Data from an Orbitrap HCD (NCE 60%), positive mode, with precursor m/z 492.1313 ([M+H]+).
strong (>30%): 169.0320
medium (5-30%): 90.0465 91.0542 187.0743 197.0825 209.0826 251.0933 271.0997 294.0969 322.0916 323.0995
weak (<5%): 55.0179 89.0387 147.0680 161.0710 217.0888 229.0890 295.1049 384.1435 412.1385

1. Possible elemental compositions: C21H23Cl2N7O3 (+0.2 ppm), C22H20F3N5O3S (+0.3 ppm), C16H20ClF2N9O5 (-0.8 ppm), C16H26Cl2F3N7OS (-1.7 ppm); 202 CHNOPSFCl formulas within 5 ppm
2. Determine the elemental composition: C22H20F3N5O3S
3. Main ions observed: 251.0933 C14H11N4O+; 209.0826 C12H9N4+; 169.0320 C6H3F2N4+
4. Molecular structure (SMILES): CS(=O)(=O)c1cccc(CNc2nc(Nc3ccc4c(c3)CCC(=O)N4)ncc2C(F)(F)F)c1
